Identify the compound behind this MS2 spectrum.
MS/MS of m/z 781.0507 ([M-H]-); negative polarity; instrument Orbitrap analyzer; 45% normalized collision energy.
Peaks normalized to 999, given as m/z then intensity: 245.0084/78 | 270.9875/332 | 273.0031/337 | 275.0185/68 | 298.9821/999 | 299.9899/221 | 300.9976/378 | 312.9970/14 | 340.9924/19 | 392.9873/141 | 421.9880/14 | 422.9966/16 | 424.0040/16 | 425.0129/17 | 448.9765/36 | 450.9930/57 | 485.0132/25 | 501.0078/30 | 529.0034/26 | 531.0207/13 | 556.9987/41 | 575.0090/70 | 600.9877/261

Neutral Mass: 782.0603
Precursor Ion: C34H21O22-
Formula: C34H22O22
Rdbe: 24
Class: Hydrolyzable tannins
Np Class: Shikimates and Phenylpropanoids / Phenolic acids (C6-C1) / Gallotannins
Groups: lactone, phenol, alcohol, benzene ring
Smiles: O=C1OCC2OC(O)C(O)C(O)C2OC(=O)c2cc(O)c(O)c(O)c2-c2c(O)c(O)c3oc(=O)c4c(c(O)c(O)c5oc(=O)c2c3c54)-c2c1cc(O)c(O)c2O
Name: Punicalin
Main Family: Combretaceae
